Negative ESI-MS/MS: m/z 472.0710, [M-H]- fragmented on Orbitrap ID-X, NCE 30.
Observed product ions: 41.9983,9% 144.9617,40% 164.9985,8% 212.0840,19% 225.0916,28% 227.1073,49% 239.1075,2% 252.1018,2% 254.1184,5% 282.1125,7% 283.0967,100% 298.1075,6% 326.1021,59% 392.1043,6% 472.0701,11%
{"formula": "C24H21Cl2NO5", "class": "Amino acids, peptides, and analogues", "smiles": "COc1cccc(OC)c1-c1ccc(CC(NC(=O)c2c(Cl)cccc2Cl)C(=O)O)cc1"}
